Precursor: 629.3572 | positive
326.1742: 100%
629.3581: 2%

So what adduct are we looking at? [2M+Na]+. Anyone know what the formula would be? C18H25NO3. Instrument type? Bruker timsTOF Pro 2. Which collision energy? stepped 20/40/60 eV. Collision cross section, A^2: 251.8.
